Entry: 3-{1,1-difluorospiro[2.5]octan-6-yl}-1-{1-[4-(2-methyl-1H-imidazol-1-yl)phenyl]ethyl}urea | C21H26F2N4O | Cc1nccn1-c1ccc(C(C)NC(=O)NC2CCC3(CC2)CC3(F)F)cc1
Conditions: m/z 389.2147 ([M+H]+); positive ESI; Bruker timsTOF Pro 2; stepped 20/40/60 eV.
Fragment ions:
228.114 100
389.216 83
185.106 20
339.218 13
158.084 13
202.134 10
187.111 4
184.087 3
118.066 3
Collision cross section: 208.8
